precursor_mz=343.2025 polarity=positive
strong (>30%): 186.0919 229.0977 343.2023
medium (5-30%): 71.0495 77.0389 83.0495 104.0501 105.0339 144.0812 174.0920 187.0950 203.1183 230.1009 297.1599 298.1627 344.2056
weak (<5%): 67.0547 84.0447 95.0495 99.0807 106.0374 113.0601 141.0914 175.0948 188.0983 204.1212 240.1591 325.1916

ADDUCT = [M+H]+
NEUTRAL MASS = 342.1943
FORMULA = C20H26N2O3
PRECURSOR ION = C20H27N2O3+
DIAGNOSTIC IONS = 77.0389 = phenyl
GROUPS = amide; benzene ring
SMILES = CCOC1CC(CC(=O)NCCc2nc(-c3ccccc3)oc2C)C1
INSTRUMENT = Bruker timsTOF Pro 2
COLLISION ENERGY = stepped 20/40/60 eV
CCS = 184.6
